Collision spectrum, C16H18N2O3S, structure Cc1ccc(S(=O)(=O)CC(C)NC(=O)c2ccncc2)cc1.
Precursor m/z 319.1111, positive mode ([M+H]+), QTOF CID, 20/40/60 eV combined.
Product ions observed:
# dominant (above 30% of base peak)
93.058, 106.066, 319.111 [C16H19N2O3S+]
# intermediate (5-30%)
78.034 [C5H4N+], 79.042 [C5H5N+], 106.029 [C6H4NO+], 155.017 [C7H7O2S+], 163.087 [C9H11N2O+]
CCS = 181.9
